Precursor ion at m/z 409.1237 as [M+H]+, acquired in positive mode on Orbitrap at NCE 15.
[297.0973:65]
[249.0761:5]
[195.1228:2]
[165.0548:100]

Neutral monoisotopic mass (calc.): 408.1169
Formula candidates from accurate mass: C27H17FO3 (+0.6 ppm), C9H17ClF4N10O2 (+0.9 ppm), C18H20N2O9 (-1.1 ppm), C15H26ClN4O3PS (+3.1 ppm); 101 CHNOPSFCl formulas within 5 ppm
So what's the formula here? C18H20N2O9
Annotate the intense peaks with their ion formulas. 297.0973 C14H17O7+; 249.0761 C13H13O5+; 165.0548 C9H9O3+
Anyone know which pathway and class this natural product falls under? Carbohydrates > Nucleosides
Predicted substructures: ester; phenol; alcohol; methoxy; benzene ring; pyrimidine
In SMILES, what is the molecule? C1(O)C(CO)OC(n2ccc(=O)[nH]c2=O)C1OC(=O)c1c(C)cc(O)cc1OC
Identify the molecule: Kipukasin H
What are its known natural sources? Aspergillus versicolor
